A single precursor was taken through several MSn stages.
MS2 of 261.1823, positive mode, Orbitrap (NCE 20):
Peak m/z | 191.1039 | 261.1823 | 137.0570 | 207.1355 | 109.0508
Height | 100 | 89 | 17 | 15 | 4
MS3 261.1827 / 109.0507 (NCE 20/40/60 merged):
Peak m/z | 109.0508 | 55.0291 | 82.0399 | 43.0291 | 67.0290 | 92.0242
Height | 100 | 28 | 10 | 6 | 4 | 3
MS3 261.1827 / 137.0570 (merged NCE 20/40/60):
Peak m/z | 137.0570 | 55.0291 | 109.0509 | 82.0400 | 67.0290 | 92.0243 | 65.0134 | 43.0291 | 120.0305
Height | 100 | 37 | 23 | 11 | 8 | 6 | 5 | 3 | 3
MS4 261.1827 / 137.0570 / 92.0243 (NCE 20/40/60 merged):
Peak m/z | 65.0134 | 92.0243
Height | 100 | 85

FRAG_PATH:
C13H21N6+, minus C9H16 gives C4H5N6+, minus H3N3 gives C4H2N3+
What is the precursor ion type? [M+H]+
State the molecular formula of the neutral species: C13H20N6
Output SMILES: n1cnc2c(nnn2CC2CC2)c1NC(CC)CC
